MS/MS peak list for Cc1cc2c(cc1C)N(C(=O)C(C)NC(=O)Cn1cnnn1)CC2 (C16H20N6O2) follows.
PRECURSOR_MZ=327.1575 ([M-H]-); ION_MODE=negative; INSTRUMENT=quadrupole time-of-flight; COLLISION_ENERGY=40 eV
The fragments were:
144.0822 (100%)[C10H10N-] 152.0465 (68%) 124.0517 (43%) 146.0976 (26%)[C10H12N-] 98.0248 (2%)[C4H4NO2-]
CCS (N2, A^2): 183.9
